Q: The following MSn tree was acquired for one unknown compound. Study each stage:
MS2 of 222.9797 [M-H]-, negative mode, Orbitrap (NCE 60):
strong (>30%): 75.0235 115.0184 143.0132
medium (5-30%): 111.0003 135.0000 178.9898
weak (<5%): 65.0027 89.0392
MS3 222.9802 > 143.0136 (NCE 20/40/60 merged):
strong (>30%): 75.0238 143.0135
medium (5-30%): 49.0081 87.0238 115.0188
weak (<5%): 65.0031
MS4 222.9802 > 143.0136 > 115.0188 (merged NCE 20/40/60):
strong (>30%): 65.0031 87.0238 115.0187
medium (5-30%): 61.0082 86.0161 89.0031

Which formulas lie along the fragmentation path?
C10H4ClO4- -(CHClO2)-> C9H3O2- -(CO)-> C8H3O-
{"formula": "C10H5ClO4", "smiles": "O=C(O)c1cc(=O)c2cc(Cl)ccc2o1"}
